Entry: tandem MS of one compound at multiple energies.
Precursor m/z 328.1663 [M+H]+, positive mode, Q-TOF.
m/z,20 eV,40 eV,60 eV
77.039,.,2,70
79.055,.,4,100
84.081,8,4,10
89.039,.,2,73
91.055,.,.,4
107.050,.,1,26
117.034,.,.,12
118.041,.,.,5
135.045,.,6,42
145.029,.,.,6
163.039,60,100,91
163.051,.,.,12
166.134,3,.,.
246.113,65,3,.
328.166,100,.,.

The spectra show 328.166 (C18H22N3O3+) as the strongest signal at low energy, with 79.055 (C6H7+) taking its place at high energy.
- Assign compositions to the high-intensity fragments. 246.113 C14H16NO3+, 163.039 C9H7O3+, 135.045 C8H7O2+, 117.034 C8H5O+, 107.050 C7H7O+, 89.039 C7H5+, 84.081 C5H10N+, 79.055 C6H7+
- So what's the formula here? C18H21N3O3
- Can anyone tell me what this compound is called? 2-{4-[3-(4-methyl-1H-pyrazol-1-yl)piperidine-1-carbonyl]phenyl}acetic acid
- What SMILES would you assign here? c1(CC(=O)O)ccc(C(=O)N2CCCC(n3cc(C)cn3)C2)cc1
